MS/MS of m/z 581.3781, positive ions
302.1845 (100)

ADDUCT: [2M+Na]+
NEUTRAL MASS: 279.1947
FORMULA: C15H25N3O2
INSTRUMENT: Bruker timsTOF Pro 2
COLLISION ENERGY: 40 eV
CCS: 245.8
